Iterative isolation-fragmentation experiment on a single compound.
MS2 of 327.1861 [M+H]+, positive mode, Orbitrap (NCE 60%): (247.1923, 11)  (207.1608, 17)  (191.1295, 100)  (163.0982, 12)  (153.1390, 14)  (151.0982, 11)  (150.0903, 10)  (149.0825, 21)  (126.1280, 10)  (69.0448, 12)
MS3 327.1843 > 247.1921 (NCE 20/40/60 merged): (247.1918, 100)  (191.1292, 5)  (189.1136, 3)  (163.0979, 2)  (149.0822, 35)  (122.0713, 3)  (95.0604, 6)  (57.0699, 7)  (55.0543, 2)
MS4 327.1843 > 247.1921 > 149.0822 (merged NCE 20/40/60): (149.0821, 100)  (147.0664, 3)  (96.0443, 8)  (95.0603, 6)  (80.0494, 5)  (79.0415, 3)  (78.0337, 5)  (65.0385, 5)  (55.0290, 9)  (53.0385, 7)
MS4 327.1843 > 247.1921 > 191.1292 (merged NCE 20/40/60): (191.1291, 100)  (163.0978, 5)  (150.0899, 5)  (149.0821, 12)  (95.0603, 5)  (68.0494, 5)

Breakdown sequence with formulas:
C15H27N4O2S+ -(CH4O2S)-> C14H23N4+ -(C7H14)-> C7H9N4+
C15H27N4O2S+ -(CH4O2S)-> C14H23N4+ -(C4H8)-> C10H15N4+
{"formula": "C15H26N4O2S", "smiles": "C=CCn1c(CS(C)(=O)=O)nnc1N1CCC(C(C)(C)C)C1"}
